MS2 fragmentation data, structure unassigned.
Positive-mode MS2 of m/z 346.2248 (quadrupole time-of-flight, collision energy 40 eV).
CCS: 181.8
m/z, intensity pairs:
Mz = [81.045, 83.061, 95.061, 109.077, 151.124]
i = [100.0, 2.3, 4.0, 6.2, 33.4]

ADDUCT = [M+H]+
FORMULA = C18H27N5O2
SMILES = CCC(CC)n1ccc(CN2CC3COCC3(c3nnc(C)o3)C2)n1
